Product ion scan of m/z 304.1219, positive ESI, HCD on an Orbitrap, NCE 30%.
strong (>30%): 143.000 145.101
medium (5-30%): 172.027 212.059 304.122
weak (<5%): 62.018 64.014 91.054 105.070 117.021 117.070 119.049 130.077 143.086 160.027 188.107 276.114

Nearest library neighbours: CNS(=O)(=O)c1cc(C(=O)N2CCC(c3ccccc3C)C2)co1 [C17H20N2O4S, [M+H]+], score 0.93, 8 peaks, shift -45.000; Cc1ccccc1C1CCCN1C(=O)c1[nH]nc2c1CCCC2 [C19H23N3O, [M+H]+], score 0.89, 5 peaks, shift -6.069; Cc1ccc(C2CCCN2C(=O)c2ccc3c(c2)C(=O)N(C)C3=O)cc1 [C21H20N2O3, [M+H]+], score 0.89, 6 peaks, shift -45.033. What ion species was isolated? [M+H]+. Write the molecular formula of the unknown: C16H18ClN3O. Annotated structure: Cc1ccccc1C1CCCN1C(=O)c1c(Cl)cnn1C. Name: 4-CHLORO-1-METHYL-5-[2-(2-METHYLPHENYL)PYRROLIDINE-1-CARBONYL]-1H-PYRAZOLE.
